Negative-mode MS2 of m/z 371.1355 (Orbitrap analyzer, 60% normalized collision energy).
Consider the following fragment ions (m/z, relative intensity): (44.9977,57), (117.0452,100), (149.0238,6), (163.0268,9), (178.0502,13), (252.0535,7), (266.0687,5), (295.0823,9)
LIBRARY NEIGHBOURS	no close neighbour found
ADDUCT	[M+HCOO]-
CANDIDATE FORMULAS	C17H18N4O3 (-1.8 ppm), C12H21F3N4OS (-4.7 ppm), C7H19ClF4N8 (+4.8 ppm); 26 CHNOPSFCl formulas within 5 ppm
FORMULA	C17H18N4O3
GROUPS	methoxy; benzene ring
SMILES	COc1cc(-c2nnn(-c3ccccc3)c2N)cc(OC)c1OC
